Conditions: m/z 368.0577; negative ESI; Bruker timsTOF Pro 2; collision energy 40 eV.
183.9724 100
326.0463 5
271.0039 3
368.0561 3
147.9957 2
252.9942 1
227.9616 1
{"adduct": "[M-H]-", "candidate_formulas": "C16H17Cl2N3O3 (+0.8 ppm), C20H16FNOS2 (-2.1 ppm), C17H9F2N5O3 (-6.4 ppm); 143 CHNOPSFCl formulas within 10 ppm", "formula": "C16H17Cl2N3O3", "precursor_ion": "C16H16Cl2N3O3-", "fragments": "326.0463 C14H14Cl2N3O2-, 271.0039 C11H9Cl2N2O2-, 183.9724 C8H4Cl2N-", "neutral_losses": "C2H2O (ketene) to 326.0463", "smiles": "CC(=O)NCC1CN(C(=O)c2[nH]c3ccc(Cl)cc3c2Cl)CCO1", "name": "N-{[4-(3,5-dichloro-1H-indole-2-carbonyl)morpholin-2-yl]methyl}acetamide"}
